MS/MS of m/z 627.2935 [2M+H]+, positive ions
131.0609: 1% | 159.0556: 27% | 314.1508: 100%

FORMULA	C17H19N3O3
FRAGMENTS	314.1508 C17H20N3O3+; 159.0556 C9H7N2O+
SMILES	Cn1cnc2cc(C(=O)N3CC(C(=O)O)C(C4CC4)C3)ccc21
INSTRUMENT	Bruker timsTOF Pro 2
COLLISION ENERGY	60 eV
CCS	248.0
